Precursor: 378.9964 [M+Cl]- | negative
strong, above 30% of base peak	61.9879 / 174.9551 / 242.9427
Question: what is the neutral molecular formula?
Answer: C13H14Cl2N4OS
Question: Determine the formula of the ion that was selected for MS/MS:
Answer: C13H14Cl3N4OS-
Question: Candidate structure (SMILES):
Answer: CCn1c(SCC(=O)NC)nnc1-c1ccc(Cl)cc1Cl
Question: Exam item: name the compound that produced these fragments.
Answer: 2-{[5-(2,4-dichlorophenyl)-4-ethyl-4H-1,2,4-triazol-3-yl]sulfanyl}-N-methylacetamide
Question: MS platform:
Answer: Orbitrap ID-X
Question: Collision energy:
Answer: NCE 15%
